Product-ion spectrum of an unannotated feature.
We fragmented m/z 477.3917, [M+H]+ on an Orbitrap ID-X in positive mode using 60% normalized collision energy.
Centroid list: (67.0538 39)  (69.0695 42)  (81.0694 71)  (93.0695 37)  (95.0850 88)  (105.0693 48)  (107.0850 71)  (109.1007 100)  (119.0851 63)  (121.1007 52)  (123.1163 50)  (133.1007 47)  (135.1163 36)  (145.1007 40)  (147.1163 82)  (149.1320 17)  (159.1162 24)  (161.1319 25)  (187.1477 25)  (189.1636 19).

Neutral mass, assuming [M+H]+: 477.3917 - 1.0073 = 476.3844 Da.
Note: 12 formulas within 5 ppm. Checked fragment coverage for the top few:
C26H48N6O2 +1.2 ppm, 98%
C31H53FS -1.6 ppm, 98%
C24H53N4O3P -2.3 ppm, 42%
C31H50F2O +3.0 ppm, 98%
C30H52O4 -4.5 ppm, 98%
Coverage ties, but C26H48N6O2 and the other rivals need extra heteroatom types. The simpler C30H52O4 is right (-4.5 ppm; RDBE 5).
Candidate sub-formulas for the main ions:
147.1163 C11H15+, loss of C19H38O4
109.1007 C8H13+, loss of C22H40O4
107.0850 C8H11+, loss of C22H42O4
95.0850 C7H11+, loss of C23H42O4
81.0694 C6H9+, loss of C24H44O4
Fragment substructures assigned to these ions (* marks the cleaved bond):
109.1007 *C(*)(C)CCC=C(C)C
107.0850 *C(*)(C)CCC=C(C)C
81.0694 *CCC=C(C)C
Assigned: Protopanaxatriol / C30H52O4 / C12C(O)CC3C4(C)CCC(O)C(C)(C)C4C(O)CC3(C)C1(C)CCC2C(C)(O)CCC=C(C)C
Biosynthesis-based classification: Terpenoids > Triterpenoids
